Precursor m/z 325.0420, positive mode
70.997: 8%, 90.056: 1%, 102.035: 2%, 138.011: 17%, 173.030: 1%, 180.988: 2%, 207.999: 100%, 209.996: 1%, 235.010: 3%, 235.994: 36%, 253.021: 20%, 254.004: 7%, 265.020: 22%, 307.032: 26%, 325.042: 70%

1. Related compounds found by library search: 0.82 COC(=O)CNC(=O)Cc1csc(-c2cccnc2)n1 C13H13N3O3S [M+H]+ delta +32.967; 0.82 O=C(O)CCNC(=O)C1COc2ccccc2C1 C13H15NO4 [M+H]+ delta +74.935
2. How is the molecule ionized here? [M+H]+
3. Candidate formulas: C14H13ClN2O3S (+3.6 ppm), C7H13ClF3N4O3P (-5.8 ppm), C9H11ClF2N6OS (-7.5 ppm), C13H2F2N8O (+8.5 ppm); 114 CHNOPSFCl formulas within 10 ppm
4. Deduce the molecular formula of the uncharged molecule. C14H13ClN2O3S
5. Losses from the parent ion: H2O (water) to 307.032
6. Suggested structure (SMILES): O=C(O)CCNC(=O)Cc1csc(-c2ccccc2Cl)n1
7. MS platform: Bruker timsTOF Pro 2
8. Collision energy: stepped 20/40/60 eV
9. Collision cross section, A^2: 173.7
